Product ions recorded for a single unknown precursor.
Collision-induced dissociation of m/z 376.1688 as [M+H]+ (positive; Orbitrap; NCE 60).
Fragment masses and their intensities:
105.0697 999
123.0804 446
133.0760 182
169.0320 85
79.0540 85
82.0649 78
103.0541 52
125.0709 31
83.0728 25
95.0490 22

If [M+H]+ is correct, the neutral compound is 376.1688 - 1.0073 = 375.1615 Da.
Accurate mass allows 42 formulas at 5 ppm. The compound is C19H25N3O3S (-0.4 ppm, 9 rings plus double bonds).
Consistent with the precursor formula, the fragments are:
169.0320 C8H9O2S+, loss of C11H17N3O
133.0760 C8H9N2+, loss of C11H17NO3S
105.0697 C8H9+, loss of C11H17N3O3S
103.0541 C8H7+, loss of C11H19N3O3S
82.0649 C5H8N+, loss of C14H18N2O3S
Fragment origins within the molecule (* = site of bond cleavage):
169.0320 *S(=O)(=O)c1cc(C)ccc1C
105.0697 *c1cc(C)ccc1C
103.0541 *c1cc(C)ccc1C
82.0649 *C1CCCN(*)C1
The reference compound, c1(OC2CCCN(S(=O)(=O)c3cc(C)ccc3C)C2)cc(C)nc(C)n1, has the formula C19H25N3O3S.
The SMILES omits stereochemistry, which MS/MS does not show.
